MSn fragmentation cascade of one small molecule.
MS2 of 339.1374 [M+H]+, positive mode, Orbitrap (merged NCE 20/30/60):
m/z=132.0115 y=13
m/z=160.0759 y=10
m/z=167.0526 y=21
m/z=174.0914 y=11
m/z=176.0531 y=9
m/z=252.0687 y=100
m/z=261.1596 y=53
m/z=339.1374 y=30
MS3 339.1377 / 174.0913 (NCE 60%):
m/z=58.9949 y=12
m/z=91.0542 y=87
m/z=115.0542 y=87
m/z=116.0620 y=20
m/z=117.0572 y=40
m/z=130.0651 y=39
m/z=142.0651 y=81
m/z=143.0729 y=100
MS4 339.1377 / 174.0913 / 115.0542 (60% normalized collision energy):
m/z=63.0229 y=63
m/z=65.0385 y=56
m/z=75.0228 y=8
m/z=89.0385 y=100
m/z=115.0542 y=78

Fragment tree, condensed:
C16H23N2O4S+, minus C5H11NO3S gives C11H12NO+, minus C2H5NO gives C9H7+
Top-ranked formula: C16H22N2O4S. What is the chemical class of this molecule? Carboxylic acids and derivatives / Amino acids, peptides, and analogues. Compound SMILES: COc1ccc(C2NC(C(=O)O)CS2)cc1CN1CCOCC1.
